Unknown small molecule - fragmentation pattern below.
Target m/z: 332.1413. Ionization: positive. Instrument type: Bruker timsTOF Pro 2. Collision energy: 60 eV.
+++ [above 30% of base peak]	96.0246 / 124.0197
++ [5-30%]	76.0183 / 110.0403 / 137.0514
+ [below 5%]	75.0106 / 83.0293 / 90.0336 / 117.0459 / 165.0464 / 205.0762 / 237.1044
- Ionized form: [M+H]+
- Neutral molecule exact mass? 331.1332
- Composition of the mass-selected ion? C17H19FN3O3+
- List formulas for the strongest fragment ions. 137.0514 C7H6FN2+; 124.0197 C6H3FNO+; 96.0246 C5H3FN+; 76.0183 C5H2N+
- m/z 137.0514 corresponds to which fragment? C7H6FN2+
- What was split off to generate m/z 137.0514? C10H13NO3
- Molecular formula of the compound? C17H18FN3O3
- how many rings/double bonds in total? 10
- Substructure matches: amide, methoxy, pyridine, pyrrolidine, aryl fluoride
- Structure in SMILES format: COC1CC(COc2cccnc2)N(C(=O)c2cncc(F)c2)C1
- Putative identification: 3-fluoro-5-[(2S,4R)-4-methoxy-2-[(pyridin-3-yloxy)methyl]pyrrolidine-1-carbonyl]pyridine
